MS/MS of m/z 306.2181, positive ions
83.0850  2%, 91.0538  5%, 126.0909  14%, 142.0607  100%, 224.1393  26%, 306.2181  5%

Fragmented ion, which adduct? [M+H]+. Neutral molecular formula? C17H27N3O2. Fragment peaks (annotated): 224.1393 C11H18N3O2+, 142.0607 C5H8N3O2+. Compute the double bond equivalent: 6. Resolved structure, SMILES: CNc1cc(=O)n(C2CCCCC2)c(=O)n1C1CCCCC1. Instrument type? Orbitrap ID-X. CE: NCE 30.
